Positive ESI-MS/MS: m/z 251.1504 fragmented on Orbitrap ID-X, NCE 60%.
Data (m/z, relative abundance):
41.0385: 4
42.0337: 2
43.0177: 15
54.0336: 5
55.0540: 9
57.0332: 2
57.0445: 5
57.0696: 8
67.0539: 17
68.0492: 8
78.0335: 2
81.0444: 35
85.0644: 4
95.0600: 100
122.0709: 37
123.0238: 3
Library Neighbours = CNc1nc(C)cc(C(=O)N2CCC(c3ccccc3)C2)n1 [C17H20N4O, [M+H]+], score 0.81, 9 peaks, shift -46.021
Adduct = [M+H]+
Neutral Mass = 250.1430
Candidate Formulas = C12H18N4O2 (+0.6 ppm), C12H26OS2 (+2.5 ppm), C9H19FN4O3 (-4.0 ppm), C7H19ClN8 (+4.0 ppm)
Formula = C12H18N4O2
Diagnostic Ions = 57.0696 = butyl cation
Smiles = O=C(NCC1CCCO1)c1cc(C)nc(NC)n1
Name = 6-methyl-2-(methylamino)-N-[(oxolan-2-yl)methyl]pyrimidine-4-carboxamide
